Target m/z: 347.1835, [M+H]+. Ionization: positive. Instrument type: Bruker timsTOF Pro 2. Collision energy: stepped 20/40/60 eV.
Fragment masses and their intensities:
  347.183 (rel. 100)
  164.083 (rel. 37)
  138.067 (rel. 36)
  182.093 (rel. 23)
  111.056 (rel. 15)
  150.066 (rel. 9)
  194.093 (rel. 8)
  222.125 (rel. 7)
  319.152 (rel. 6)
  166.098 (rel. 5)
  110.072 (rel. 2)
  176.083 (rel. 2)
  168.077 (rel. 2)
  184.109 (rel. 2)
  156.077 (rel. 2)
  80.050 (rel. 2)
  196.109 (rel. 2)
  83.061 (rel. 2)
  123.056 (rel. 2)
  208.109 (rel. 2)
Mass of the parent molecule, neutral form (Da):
346.1753
Identify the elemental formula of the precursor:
C16H23N6O3+
Assigned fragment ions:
182.093 C8H12N3O2+; 164.083 C8H10N3O+; 150.066 C7H8N3O+; 138.067 C6H8N3O+; 111.056 C5H7N2O+
Proposed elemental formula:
C16H22N6O3
What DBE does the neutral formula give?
9
Which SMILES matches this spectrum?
CCOc1cc(N2CCOC(CNc3nccn(C)c3=O)C2)ncn1
What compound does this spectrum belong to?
3-({[4-(6-ethoxypyrimidin-4-yl)morpholin-2-yl]methyl}amino)-1-methyl-1,2-dihydropyrazin-2-one
